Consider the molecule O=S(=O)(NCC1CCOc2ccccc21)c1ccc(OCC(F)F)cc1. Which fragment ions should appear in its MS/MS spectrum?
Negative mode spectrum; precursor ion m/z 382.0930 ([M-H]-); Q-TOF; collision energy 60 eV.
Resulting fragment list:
(77.9662) 31
(92.0267) 37
(107.0382) 81
(108.0199) 7
(116.0513) 29
(117.0344) 25
(133.0666) 100
(155.9888) 13
(157.0462) 86
(171.0023) 4
(221.0061) 23
CCS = 198.6
